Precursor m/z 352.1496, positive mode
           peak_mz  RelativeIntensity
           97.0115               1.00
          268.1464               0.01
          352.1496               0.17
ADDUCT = [M+H]+
FORMULA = C17H22FN3O2S
RDBE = 8
SMILES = o1nc(C)c(CC(=O)NCC2CC(F)CN2Cc2cccs2)c1C
INSTRUMENT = Bruker timsTOF Pro 2
COLLISION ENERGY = 20/40/60 eV combined
CCS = 181.9
